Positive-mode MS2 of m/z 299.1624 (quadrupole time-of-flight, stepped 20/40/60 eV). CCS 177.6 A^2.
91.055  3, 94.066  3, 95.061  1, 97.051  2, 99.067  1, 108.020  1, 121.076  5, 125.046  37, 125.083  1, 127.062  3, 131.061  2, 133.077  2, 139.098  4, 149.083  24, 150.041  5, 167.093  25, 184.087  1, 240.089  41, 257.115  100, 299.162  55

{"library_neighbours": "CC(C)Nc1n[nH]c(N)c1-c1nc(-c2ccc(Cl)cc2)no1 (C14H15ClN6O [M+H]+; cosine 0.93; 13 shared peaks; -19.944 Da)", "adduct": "[M+H]+", "formula": "C15H18N6O", "precursor_ion": "C15H19N6O+", "smiles": "Cc1ccc(-c2noc(-c3c(NC(C)C)n[nH]c3N)n2)cc1"}
